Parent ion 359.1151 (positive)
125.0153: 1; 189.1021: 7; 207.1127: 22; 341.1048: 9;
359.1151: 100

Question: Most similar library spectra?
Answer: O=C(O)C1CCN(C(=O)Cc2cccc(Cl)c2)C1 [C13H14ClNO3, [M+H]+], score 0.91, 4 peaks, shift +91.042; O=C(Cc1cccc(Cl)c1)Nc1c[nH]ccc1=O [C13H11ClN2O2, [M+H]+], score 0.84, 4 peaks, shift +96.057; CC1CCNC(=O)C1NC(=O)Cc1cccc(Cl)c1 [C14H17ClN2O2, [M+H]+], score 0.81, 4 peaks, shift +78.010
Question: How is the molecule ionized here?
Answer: [M+H]+
Question: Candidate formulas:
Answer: C13H20ClN6O2P (+1.2 ppm), C19H19ClN2O3 (-1.7 ppm), C14H16F2N4O5 (-2.9 ppm), C12H24ClN2O6P (+5.0 ppm); 54 CHNOPSFCl formulas within 5 ppm
Question: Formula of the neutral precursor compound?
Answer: C19H19ClN2O3
Question: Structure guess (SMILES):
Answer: COc1ccc(NC(=O)Cc2ccc(Cl)cc2)cc1N1CCCC1=O
Question: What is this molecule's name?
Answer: 2-(4-chlorophenyl)-N-[4-methoxy-3-(2-oxopyrrolidin-1-yl)phenyl]acetamide
Question: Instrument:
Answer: Orbitrap ID-X
Question: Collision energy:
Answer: 20% (normalized)
